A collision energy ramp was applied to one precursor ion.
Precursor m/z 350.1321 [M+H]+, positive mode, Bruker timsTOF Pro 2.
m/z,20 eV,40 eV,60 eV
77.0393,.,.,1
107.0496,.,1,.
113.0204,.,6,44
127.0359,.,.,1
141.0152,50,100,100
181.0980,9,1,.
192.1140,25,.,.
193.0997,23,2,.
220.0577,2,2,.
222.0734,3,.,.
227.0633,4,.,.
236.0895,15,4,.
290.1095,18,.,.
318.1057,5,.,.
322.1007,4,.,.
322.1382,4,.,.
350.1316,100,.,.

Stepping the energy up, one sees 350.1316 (C17H18F2N3O3+) lose its lead to 141.0152 (C7H3F2O+).
Top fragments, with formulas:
290.1095 C15H14F2N3O+, 236.0895 C13H12F2NO+, 141.0152 C7H3F2O+, 113.0204 C6H3F2+
Elemental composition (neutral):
C17H17F2N3O3
Write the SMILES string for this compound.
COCc1nnc(C23CCC2CCN3C(=O)c2ccc(F)cc2F)o1
